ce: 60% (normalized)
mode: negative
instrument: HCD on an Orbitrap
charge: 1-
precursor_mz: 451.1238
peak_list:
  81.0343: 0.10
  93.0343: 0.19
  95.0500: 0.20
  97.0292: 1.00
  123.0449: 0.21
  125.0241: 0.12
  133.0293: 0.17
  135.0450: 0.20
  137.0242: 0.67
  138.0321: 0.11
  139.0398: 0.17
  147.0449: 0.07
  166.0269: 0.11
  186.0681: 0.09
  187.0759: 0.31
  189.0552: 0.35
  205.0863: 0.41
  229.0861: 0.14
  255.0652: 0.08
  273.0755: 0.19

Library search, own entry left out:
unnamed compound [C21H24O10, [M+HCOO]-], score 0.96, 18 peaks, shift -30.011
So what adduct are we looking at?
[M+HCOO]-
Top-ranked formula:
C20H22O9
Contained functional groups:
phenol, alcohol, benzene ring
Molecular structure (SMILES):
OCC1OC(Oc2cc(O)c3c(c2)OC(c2ccc(O)cc2)C(O)C3)C(O)C1O
Compound:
3,5-Dihydroxy-2-(4-hydroxyphenyl)-3,4-dihydro-2H-chromen-7-yl pentofuranoside
